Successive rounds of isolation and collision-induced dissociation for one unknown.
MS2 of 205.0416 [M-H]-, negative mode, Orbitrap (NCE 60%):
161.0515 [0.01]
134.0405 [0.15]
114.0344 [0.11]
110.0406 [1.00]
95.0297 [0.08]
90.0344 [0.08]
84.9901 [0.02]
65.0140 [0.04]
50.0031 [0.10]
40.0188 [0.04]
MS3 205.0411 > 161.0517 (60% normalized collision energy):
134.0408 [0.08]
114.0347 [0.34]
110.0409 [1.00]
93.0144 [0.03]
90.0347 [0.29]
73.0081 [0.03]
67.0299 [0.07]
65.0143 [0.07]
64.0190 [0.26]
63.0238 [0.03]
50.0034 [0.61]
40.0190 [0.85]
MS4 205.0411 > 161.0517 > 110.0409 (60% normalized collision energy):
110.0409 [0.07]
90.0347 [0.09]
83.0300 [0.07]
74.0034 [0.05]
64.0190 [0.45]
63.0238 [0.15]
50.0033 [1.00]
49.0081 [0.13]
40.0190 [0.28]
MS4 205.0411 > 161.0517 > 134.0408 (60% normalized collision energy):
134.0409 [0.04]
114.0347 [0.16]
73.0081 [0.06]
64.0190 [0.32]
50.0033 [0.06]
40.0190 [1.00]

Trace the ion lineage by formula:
C10H6FN2O2- -(CO2)-> C9H6FN2- -(C3HN)-> C6H5FN-
C10H6FN2O2- -(CO2)-> C9H6FN2- -(CHN)-> C8H5FN-
Question: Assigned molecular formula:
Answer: C10H7FN2O2
Question: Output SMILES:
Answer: O=C(O)c1cnn(-c2ccc(F)cc2)c1
Question: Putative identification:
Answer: 1-(4-fluorophenyl)-1H-pyrazole-4-carboxylic acid
